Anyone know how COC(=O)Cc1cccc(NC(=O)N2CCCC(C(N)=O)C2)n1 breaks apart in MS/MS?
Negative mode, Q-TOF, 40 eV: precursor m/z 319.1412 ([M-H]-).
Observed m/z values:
116.0143	61	C7H2NO-
127.0875	437	C6H11N2O-
133.0406	114	C7H5N2O-
159.0203	999	C8H3N2O2-
191.0465	69	C9H7N2O3-
CCS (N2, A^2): 200.2
